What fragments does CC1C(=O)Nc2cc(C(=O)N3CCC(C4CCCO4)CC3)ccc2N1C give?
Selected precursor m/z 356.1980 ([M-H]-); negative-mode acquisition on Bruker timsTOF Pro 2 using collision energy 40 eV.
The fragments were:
>30%:
326.151 [C18H20N3O3-] 356.199 [C20H26N3O3-]
5-30%:
338.188 [C20H24N3O2-] 336.173 328.167 [C18H22N3O3-] 340.167 [C19H22N3O3-]
<5%:
312.171 [C18H22N3O2-]
